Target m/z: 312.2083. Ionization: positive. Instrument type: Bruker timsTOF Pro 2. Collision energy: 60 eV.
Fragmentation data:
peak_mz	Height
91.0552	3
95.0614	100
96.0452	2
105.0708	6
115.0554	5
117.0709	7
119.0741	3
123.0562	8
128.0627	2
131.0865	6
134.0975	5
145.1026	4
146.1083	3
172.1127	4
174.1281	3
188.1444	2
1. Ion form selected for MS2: [M+H]+
2. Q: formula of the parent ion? C19H26N3O+
3. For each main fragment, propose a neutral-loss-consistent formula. 172.1127 C12H14N+, 134.0975 C9H12N+, 131.0865 C10H11+, 123.0562 C6H7N2O+, 117.0709 C9H9+, 115.0554 C9H7+, 105.0708 C8H9+, 95.0614 C5H7N2+
4. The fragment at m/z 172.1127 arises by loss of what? C7H12N2O
5. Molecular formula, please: C19H25N3O
6. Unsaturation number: 9
7. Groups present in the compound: amide, benzene ring, pyrazole
8. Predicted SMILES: Cn1cc(CC(=O)N2CCc3ccc(C(C)(C)C)cc3C2)cn1
